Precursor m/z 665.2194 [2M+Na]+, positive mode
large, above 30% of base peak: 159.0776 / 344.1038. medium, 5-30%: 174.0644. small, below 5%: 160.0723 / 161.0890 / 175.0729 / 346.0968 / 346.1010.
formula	C15H19N3O3S
rdbe	8
groups	sulfone; benzene ring
smiles	CCOc1ccc(S(=O)(=O)Cc2nnc(C3CC3)n2C)cc1
name	3-cyclopropyl-5-[(4-ethoxybenzenesulfonyl)methyl]-4-methyl-4H-1,2,4-triazole
instrument	Bruker timsTOF Pro 2
collision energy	60 eV
ccs	262.5
